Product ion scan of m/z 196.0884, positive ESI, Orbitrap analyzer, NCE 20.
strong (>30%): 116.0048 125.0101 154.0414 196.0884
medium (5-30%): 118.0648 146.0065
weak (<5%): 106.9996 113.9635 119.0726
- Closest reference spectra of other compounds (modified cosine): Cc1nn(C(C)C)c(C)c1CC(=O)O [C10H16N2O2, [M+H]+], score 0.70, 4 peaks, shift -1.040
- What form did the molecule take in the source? [M+H-H2O]+
- Deduce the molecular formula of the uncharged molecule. C11H16ClNO
- What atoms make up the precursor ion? C11H15ClN+
- Top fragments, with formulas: 154.0414 C8H9ClN+; 119.0726 C8H9N+; 118.0648 C8H8N+
- Proper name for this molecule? Clorprenaline
- Putative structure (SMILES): CC(C)NCC(O)c1ccccc1Cl
